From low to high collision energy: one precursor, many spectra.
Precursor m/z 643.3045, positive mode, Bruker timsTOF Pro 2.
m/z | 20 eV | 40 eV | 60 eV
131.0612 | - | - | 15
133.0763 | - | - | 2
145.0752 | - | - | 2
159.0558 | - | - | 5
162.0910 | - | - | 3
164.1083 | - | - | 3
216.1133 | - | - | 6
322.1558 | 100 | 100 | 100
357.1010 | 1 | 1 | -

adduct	[2M+H]+
fragments	322.1558 C19H20N3O2+, 131.0612 C8H7N2+
formula	C19H19N3O2
name	1-(3-methyl-2,3,4,5-tetrahydro-1,4-benzoxazepin-4-yl)-2-{1H-pyrrolo[2,3-b]pyridin-3-yl}ethan-1-one
smiles	CC1COc2ccccc2CN1C(=O)Cc1c[nH]c2ncccc12
